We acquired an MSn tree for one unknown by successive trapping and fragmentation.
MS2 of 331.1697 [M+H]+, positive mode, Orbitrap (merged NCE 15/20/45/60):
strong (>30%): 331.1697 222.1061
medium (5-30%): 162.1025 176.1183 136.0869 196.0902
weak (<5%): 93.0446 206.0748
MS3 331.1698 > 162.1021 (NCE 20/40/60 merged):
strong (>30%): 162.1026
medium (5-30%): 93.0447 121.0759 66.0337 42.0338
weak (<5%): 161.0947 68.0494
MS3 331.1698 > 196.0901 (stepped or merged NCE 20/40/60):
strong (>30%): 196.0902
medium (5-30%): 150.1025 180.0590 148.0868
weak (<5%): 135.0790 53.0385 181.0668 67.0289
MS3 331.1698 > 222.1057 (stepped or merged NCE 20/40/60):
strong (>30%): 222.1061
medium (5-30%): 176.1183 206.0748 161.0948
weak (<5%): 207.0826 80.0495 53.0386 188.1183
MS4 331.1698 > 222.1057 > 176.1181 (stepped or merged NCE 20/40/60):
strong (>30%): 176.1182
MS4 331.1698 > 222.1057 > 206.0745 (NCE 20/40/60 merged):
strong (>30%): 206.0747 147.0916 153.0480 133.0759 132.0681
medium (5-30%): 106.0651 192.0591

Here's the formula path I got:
C16H23N6S+ -(C7H11N3S)-> C9H12N3+
C16H23N6S+ -(C7H9N3)-> C9H14N3S+
C16H23N6S+ -(C5H7N3)-> C11H16N3S+ -(CH2S)-> C10H14N3+
C16H23N6S+ -(C5H7N3)-> C11H16N3S+ -(CH4)-> C10H12N3S+
FORMULA: C16H22N6S
SMILES: c1(N2CCN(c3cc(CC)nc(SC)n3)CC2)ccnc(C)n1
